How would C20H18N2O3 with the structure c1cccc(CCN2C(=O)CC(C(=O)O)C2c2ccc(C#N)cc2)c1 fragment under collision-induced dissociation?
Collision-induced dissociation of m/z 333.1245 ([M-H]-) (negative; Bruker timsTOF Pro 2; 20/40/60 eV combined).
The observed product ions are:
- 102.0339 127
- 140.0493 36
- 142.0658 999
- 185.0745 149 [C11H9N2O-]
- 289.1386 42 [C19H17N2O-]
- 333.1236 478
